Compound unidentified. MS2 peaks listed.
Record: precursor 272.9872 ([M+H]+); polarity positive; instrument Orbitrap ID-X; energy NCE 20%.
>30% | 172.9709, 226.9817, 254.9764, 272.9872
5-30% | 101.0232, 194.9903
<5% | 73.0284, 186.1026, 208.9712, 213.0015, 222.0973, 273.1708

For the [M+H]+ case the neutral comes to 272.9872 - 1.0073 = 271.9799 Da.
Elemental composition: C9H9BrN2O3, +1.0 ppm, RDBE 6.
Key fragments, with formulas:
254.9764 C9H8BrN2O2+, loss of water (H2O)
226.9817 C8H8BrN2O+, loss of formic acid (or H2O + CO) (CH2O2)
208.9712 C8H6BrN2+, loss of CH4O3
172.9709 C5H6BrN2+, loss of C4H4O3
101.0232 C4H5O3+, loss of C5H5BrN2
Q: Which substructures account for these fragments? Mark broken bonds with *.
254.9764 *C(=O)CCC(=O)Nc1ccc(Br)cn1
226.9817 *CCC(=O)Nc1ccc(Br)cn1
172.9709 *Nc1ccc(Br)cn1
101.0232 *C(=O)CCC(=O)O
These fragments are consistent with Bikinin, C9H9BrN2O3 (O=C(O)CCC(=O)Nc1ccc(Br)cn1).
Chemical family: N-arylamides
